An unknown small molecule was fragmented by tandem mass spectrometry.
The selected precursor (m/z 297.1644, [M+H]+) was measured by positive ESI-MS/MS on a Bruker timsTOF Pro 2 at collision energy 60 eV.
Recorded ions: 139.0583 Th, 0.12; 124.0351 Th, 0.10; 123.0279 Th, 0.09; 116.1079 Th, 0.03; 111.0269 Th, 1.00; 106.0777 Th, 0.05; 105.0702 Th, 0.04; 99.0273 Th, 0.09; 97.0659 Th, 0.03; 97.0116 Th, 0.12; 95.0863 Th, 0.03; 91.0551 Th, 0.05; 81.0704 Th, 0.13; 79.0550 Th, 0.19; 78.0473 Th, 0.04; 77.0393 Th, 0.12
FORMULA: C15H24N2O2S
SMILES: Cc1ccc(CC(C)NC(=O)NCCC2CCCO2)s1
